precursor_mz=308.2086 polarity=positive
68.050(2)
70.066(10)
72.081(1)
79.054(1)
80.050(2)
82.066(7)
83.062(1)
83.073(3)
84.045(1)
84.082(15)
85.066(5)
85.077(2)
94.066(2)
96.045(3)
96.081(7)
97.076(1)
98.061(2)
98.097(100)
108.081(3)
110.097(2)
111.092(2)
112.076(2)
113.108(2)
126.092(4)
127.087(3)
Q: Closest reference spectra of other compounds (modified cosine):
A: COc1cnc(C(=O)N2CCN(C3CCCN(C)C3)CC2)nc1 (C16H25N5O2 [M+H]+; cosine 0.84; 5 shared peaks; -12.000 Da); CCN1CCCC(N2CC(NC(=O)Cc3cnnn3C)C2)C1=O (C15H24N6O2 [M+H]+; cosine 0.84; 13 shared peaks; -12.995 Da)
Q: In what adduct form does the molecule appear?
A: [M+H]+
Q: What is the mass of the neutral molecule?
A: 307.2008
Q: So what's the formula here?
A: C15H25N5O2
Q: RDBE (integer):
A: 6
Q: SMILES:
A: CCN(CC(=O)N1CCCC(O)(Cn2ccnn2)C1)C1CC1
Q: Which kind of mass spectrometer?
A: Bruker timsTOF Pro 2
Q: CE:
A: 60 eV
Q: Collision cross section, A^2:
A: 168.3
